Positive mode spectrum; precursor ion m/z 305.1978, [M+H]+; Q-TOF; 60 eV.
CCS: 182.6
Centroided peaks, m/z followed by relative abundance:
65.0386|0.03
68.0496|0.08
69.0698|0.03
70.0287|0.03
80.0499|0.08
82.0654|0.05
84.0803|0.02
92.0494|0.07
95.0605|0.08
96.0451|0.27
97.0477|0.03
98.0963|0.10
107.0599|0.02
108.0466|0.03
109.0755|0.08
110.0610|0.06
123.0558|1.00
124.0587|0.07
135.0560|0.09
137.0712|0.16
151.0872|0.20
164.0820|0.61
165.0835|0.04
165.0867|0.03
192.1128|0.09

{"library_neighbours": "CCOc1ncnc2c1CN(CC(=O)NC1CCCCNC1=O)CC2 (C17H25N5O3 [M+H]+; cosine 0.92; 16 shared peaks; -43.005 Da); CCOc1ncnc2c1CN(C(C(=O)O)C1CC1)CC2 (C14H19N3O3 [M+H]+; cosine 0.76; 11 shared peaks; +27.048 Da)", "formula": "C16H24N4O2", "smiles": "CCOc1ncnc2c1CN(CC(=O)NC1CCCC1)CC2", "name": "N-cyclopentyl-2-{4-ethoxy-5H,6H,7H,8H-pyrido[4,3-d]pyrimidin-6-yl}acetamide"}
